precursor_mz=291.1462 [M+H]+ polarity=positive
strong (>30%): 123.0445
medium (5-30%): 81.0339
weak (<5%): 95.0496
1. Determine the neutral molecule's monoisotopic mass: 290.1379
2. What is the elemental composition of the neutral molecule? C14H18N4O3
3. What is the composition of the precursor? C14H19N4O3+
4. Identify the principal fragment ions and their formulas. 123.0445 C7H7O2+, 81.0339 C5H5O+
5. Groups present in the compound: amide; piperidine; furan
6. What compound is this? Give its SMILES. Cc1cc(C(=O)N2CCCC(c3nnc(N)o3)C2)c(C)o1
7. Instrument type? Bruker timsTOF Pro 2
8. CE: 40 eV
9. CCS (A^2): 166.0
